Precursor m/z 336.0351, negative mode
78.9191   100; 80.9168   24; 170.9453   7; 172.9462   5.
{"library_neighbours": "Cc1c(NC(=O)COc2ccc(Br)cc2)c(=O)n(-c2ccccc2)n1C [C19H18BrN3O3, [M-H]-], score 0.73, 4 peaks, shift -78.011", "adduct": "[M-H]-", "formula": "C14H16BrN3O2", "fragments": "170.9453 C6H4BrO-, 78.9191 Br-", "diagnostic_ions": "78.9191 = bromide", "smiles": "CC(Oc1ccccc1Br)C(=O)NCc1ccnn1C", "instrument": "Bruker timsTOF Pro 2", "collision_energy": "60 eV", "ccs": "168.6"}
